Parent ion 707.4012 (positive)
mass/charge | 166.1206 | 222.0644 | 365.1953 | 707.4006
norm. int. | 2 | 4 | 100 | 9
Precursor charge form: [2M+Na]+. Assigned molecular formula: C19H26N4O2. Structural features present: alcohol; urea; benzene ring; pyrazole. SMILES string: c1c(-c2ccccc2)c(NC(=O)N2CCC(O)CC(C)(C)C2)nn1C. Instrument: Bruker timsTOF Pro 2. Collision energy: 20/40/60 eV combined. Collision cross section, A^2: 278.1.
